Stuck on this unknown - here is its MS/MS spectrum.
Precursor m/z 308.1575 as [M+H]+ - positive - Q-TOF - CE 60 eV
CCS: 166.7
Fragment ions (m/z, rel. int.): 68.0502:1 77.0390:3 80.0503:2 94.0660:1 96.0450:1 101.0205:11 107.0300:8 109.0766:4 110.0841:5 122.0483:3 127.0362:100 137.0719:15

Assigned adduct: [M+H]+. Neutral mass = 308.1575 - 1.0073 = 307.1502 Da.
The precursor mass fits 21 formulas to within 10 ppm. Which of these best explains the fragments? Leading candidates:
C11H17N9O2 -1.0 ppm, 84%
C13H20F3N3O2 -1.8 ppm, 91%
C16H19F2N3O +2.0 ppm, 97%
C9H16F3N9 +7.0 ppm, 88%
C13H23F2N3OS -9.0 ppm, 91%
Of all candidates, C16H19F2N3O explains the product ions best (+2.0 ppm, RDBE 8).
Fragment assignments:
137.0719 C7H9N2O+, loss of C9H11F2N
127.0362 C7H5F2+, loss of C9H15N3O
110.0841 C6H10N2+, loss of C10H10F2NO
109.0766 C6H9N2+, loss of C10H11F2NO
Fragment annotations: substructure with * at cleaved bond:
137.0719 *C(=O)c1c(C)nn(C)c1C
127.0362 *Cc1c(F)cccc1F
110.0841 *c1c(C)nn(C)c1C
109.0766 *c1c(C)nn(C)c1C
Taken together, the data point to CCN(Cc1c(F)cccc1F)C(=O)c1c(C)nn(C)c1C (C16H19F2N3O).
